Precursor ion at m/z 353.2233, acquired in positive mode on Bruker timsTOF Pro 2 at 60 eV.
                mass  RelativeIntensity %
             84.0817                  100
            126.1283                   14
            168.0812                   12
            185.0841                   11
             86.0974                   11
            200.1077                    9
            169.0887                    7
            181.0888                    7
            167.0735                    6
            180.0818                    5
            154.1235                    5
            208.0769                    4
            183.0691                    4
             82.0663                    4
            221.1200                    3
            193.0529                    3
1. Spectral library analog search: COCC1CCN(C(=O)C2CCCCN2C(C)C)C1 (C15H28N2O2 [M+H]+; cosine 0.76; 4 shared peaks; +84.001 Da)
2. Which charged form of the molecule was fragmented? [M+H]+
3. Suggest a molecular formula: C22H28N2O2
4. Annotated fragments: 168.0812 C12H10N+; 126.1283 C8H16N+; 84.0817 C5H10N+
5. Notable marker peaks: 84.0817 = tetrahydropyridinium (piperidine type)
6. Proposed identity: N-{4'-methoxy-[1,1'-biphenyl]-2-yl}-1-(propan-2-yl)piperidine-3-carboxamide
7. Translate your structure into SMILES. COc1ccc(-c2ccccc2NC(=O)C2CCCN(C(C)C)C2)cc1
